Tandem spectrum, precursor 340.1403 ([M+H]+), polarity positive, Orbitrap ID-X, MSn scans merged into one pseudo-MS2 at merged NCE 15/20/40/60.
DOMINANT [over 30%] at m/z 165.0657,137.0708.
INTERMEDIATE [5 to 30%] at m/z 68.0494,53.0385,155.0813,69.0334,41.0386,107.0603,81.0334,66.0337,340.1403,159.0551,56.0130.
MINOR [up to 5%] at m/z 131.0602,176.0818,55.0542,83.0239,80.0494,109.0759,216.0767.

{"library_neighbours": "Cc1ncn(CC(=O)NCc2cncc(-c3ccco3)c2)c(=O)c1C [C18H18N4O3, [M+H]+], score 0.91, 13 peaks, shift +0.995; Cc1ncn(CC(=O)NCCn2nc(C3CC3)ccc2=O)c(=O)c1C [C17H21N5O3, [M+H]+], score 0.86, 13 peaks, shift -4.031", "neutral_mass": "339.1331", "candidate_formulas": "C17H17N5O3 (-0.3 ppm), C12H18ClN9O (+2.2 ppm), C17H20ClF2N3 (+4.8 ppm); 23 CHNOPSFCl formulas within 5 ppm", "formula": "C17H17N5O3", "fragments": "165.0657 C8H9N2O2+; 137.0708 C7H9N2O+; 69.0334 C4H5O+", "smiles": "Cc1ncn(CC(=O)NCc2nccnc2-c2ccco2)c(=O)c1C"}
